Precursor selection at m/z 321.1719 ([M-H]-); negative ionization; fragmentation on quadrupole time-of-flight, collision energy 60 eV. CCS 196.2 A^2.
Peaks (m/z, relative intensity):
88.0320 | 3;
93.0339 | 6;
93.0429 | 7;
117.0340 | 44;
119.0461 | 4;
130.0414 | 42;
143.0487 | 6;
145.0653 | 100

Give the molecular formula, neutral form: C19H22N4O
Which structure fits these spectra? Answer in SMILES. Oc1ccc(C2=CCN(c3cc(N4CCCC4)ncn3)CC2)cc1
